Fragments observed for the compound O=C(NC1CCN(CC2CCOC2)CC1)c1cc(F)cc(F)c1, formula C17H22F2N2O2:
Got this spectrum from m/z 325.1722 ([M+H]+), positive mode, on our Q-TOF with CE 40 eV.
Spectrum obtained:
above 30% of base peak: 141.0152 [C7H3F2O+] 98.0968 [C6H12N+]
5-30%: 325.1735 [C17H23F2N2O2+] 253.1151 [C13H15F2N2O+] 224.0891 [C12H12F2NO+] 210.0734 [C11H10F2NO+] 196.0574 [C10H8F2NO+] 168.1389 [C10H18NO+]
below 5%: 96.0813 [C6H10N+] 83.0499 [C5H7O+] 82.0657 [C5H8N+] 70.0657 [C4H8N+]
